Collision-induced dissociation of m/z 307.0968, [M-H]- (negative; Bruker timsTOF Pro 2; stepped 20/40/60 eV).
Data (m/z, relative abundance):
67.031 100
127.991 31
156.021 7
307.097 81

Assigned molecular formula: C14H17ClN4O2
Translate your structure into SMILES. O=C(NC(C)Cn1ccnc1)c1cnc(OCC)c(Cl)c1
